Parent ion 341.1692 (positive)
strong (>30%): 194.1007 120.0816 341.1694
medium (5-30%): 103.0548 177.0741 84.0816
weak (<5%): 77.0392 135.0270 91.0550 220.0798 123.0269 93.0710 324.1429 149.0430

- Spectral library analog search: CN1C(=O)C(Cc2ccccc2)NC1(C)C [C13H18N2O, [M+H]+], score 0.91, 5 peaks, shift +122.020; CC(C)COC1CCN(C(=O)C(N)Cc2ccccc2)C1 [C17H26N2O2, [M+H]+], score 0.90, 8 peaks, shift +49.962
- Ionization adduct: [M+H]+
- Neutral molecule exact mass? 340.1609
- Possible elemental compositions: C10H25N6O5P (-1.4 ppm), C20H24N2OS (+2.9 ppm), C17H28N2OS2 (-7.0 ppm); 48 CHNOPSFCl formulas within 10 ppm
- Identify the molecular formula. C20H24N2OS
- Any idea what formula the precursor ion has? C20H25N2OS+
- Note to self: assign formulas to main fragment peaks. 194.1007 C11H16NS+, 120.0816 C8H10N+, 103.0548 C8H7+
- Best-matching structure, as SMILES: NC(Cc1ccccc1)C(=O)N1CCC(CSc2ccccc2)C1
- Which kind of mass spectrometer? Bruker timsTOF Pro 2
- Which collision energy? stepped 20/40/60 eV
- CCS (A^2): 176.3
